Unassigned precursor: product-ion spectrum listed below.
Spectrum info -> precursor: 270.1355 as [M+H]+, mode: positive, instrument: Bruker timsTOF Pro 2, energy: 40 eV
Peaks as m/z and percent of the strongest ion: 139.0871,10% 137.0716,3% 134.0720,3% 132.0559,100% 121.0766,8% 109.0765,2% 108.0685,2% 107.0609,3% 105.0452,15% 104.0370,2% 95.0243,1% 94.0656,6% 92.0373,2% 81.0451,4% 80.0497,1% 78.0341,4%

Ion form [M+H]+; neutral M computed as 270.1355 - 1.0073 = 269.1282.
Exam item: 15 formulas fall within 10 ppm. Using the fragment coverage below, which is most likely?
C6H17ClFN9 +1.0 ppm, 79%
C14H15N5O +2.1 ppm, 100%
C11H16FN5O2 -2.2 ppm, 100%
C12H20N3O2P -4.1 ppm, 100%
Result: C14H15N5O (+2.1 ppm, RDBE 10). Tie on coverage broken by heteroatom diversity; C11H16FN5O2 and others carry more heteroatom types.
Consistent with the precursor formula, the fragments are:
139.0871 C7H11N2O+, loss of C7H5N3
134.0720 C7H8N3+, loss of C7H8N2O
132.0559 C7H6N3+, loss of C7H10N2O
121.0766 C7H9N2+, loss of C7H7N3O
105.0452 C6H5N2+, loss of C8H11N3O
81.0451 C4H5N2+, loss of C10H11N3O
78.0341 C5H4N+, loss of C9H12N4O
Fragmentation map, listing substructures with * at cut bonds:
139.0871 *C1CCOC1c1cn[nH]c1
134.0720 *CNc1cnccc1C#N
132.0559 *CNc1cnccc1C#N
105.0452 *c1cnccc1C#N
Structure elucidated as N#Cc1ccncc1NCC1CCOC1c1cn[nH]c1; its formula is C14H15N5O.
